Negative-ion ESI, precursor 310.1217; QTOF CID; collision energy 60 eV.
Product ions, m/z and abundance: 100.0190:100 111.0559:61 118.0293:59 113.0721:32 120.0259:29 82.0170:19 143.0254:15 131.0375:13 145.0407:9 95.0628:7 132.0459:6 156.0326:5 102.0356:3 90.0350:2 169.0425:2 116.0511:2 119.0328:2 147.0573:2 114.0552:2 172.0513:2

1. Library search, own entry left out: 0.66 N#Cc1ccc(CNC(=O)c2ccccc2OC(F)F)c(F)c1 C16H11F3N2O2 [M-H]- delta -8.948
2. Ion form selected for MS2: [M+HCOO]-
3. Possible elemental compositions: C15H20ClNO (+0.6 ppm), C14H20NO2P (+1.3 ppm), C13H16FN3O2 (+3.2 ppm), C12H21ClFNO2 (-3.7 ppm); 12 CHNOPSFCl formulas within 10 ppm
4. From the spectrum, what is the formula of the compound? C13H16FN3O2
5. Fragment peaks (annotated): 113.0721 C5H9N2O-, 111.0559 C5H7N2O-, 100.0190 C7H2N-
6. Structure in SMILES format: O=C(NCc1cc(C#N)ccc1F)NC(CC)CO
